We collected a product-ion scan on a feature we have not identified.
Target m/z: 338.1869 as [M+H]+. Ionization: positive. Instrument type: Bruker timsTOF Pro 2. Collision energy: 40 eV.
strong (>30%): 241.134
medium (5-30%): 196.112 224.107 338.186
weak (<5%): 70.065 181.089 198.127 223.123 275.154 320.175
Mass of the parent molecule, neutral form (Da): 337.1790. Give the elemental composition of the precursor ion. C20H24N3O2+. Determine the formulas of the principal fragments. 241.134 C15H17N2O+, 224.107 C15H14NO+, 196.112 C14H14N+. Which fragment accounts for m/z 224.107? C15H14NO+. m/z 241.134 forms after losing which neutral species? C5H7NO. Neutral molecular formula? C20H23N3O2. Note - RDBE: 11. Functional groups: amide; lactam; benzene ring; pyridine. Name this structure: 7-methyl-N-(2-oxopiperidin-3-yl)-1,2,3,4-tetrahydroacridine-9-carboxamide. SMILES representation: Cc1ccc2nc3c(c(C(=O)NC4CCCNC4=O)c2c1)CCCC3.
